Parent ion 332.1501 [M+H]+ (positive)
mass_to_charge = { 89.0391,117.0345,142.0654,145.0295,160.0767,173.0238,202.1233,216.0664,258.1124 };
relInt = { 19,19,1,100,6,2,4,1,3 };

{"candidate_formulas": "C12H27Cl2N3O3 (-0.4 ppm), C10H23ClFN5O4 (+1.7 ppm), C9H23FN5O5P (+2.2 ppm), C18H21NO5 (+2.6 ppm), C12H22N5O4P (+5.7 ppm); 43 CHNOPSFCl formulas within 10 ppm", "formula": "C18H21NO5", "fragments": "202.1233 C13H16NO+, 160.0767 C10H10NO+, 145.0295 C9H5O2+, 117.0345 C8H5O+", "smiles": "CCCN(C(=O)c1cc2ccccc2c(=O)o1)C(C)C(=O)OCC", "instrument": "Bruker timsTOF Pro 2", "collision_energy": "40 eV", "ccs": "176.9"}
